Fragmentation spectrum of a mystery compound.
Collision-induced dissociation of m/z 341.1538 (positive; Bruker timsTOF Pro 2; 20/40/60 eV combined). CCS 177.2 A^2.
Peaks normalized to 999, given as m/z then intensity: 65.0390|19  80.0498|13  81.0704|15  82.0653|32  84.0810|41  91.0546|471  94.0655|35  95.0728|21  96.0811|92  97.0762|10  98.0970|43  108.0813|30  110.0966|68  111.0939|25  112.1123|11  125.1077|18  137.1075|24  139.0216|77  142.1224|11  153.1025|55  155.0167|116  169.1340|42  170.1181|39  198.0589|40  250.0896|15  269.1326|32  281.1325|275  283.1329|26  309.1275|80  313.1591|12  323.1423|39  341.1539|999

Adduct [M+H]+ -> M = 341.1538 - 1.0073 = 340.1465 Da
How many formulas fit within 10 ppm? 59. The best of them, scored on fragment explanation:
C14H18F2N6O2 +1.7 ppm, 89%
C16H24N2O4S +2.5 ppm, 95%
C17H17FN6O +5.1 ppm, 84%
C10H25N6O3PS +5.5 ppm, 92%
Fragment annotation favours C16H24N2O4S, with a +2.5 ppm error and RDBE of 6.
Fragments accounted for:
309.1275 C15H21N2O3S+, loss of methanol (CH4O)
281.1325 C14H21N2O2S+, loss of C2H4O2
155.0167 C7H7O2S+, loss of C9H18N2O2
153.1025 C8H13N2O+, loss of C8H12O3S
139.0216 C7H7OS+, loss of C9H18N2O3
110.0966 C7H12N+, loss of C9H13NO4S
98.0970 C6H12N+, loss of C10H13NO4S
96.0811 C6H10N+, loss of C10H15NO4S
91.0546 C7H7+, loss of C9H18N2O4S
Output: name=N-{[1-(2-methoxyacetyl)piperidin-3-yl]methyl}-4-methylbenzene-1-sulfonamide; formula=C16H24N2O4S; smiles=COCC(=O)N1CCCC(CNS(=O)(=O)c2ccc(C)cc2)C1
